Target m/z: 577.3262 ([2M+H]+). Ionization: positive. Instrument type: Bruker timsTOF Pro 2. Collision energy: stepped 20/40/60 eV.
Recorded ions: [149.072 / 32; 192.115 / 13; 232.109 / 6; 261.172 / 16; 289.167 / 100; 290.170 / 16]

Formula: C15H20N4O2. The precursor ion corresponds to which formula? C30H41N8O4+. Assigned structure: O=C(c1[nH]nc2c1CCCC2)N1CCN(C2CC2)C(=O)C1.
